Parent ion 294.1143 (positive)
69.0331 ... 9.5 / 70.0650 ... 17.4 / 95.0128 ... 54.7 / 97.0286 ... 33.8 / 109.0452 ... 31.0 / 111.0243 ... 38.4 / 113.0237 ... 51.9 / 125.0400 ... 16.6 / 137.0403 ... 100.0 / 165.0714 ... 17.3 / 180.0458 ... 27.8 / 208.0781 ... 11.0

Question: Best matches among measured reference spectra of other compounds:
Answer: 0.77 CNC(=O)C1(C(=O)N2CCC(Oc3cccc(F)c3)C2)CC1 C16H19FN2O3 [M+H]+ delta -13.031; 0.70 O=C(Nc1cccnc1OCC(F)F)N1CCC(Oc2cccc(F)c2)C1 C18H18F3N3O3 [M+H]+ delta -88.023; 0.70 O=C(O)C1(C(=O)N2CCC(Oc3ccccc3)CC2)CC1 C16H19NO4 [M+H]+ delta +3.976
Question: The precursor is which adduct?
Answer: [M+H]+
Question: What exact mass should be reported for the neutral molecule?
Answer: 293.1063
Question: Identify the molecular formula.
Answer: C15H16FNO4
Question: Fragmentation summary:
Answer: 137.0403 C8H6FO+; 113.0237 C5H5O3+; 95.0128 C5H3O2+
Question: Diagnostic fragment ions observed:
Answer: 109.0452 = fluorobenzyl; 70.0650 = pyrrolinium (proline/pyrrolidine immonium)
Question: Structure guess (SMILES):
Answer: O=C(O)C1(C(=O)N2CCC(Oc3ccc(F)cc3)C2)CC1
Question: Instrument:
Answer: Bruker timsTOF Pro 2
Question: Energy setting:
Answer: 40 eV
Question: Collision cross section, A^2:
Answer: 166.3
